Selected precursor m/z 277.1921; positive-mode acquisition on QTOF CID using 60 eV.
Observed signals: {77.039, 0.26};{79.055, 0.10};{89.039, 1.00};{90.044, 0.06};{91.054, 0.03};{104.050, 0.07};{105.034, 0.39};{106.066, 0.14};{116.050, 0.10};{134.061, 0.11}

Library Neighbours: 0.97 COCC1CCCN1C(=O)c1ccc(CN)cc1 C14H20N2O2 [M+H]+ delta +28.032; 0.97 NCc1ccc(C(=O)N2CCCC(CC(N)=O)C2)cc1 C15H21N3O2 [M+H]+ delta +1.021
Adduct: [M+H]+
Formula: C16H24N2O2
Smiles: c1cc(CN)ccc1C(=O)N1CCOCC1CC(C)C
